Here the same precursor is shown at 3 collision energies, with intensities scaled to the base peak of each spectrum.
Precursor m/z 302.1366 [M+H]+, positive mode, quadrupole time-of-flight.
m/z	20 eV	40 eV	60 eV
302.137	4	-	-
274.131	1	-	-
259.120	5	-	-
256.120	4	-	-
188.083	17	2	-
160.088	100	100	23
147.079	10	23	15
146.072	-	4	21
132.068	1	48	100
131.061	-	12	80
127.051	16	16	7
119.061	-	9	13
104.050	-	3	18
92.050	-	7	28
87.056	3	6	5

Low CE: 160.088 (C9H10N3+) most intense. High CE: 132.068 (C8H8N2+) most intense.
Peak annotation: 188.083 C10H10N3O+; 160.088 C9H10N3+; 146.072 C8H8N3+; 132.068 C8H8N2+; 131.061 C8H7N2+; 127.051 C5H7N2O2+; 119.061 C7H7N2+; 104.050 C7H6N+
Which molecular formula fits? C13H15N7O2
Q: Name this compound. 1-(2-{[3-(5-methyl-1H-1,2,3,4-tetrazol-1-yl)phenyl]amino}acetyl)imidazolidin-2-one
Structure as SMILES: Cc1nnnn1-c1cccc(NCC(=O)N2CCNC2=O)c1
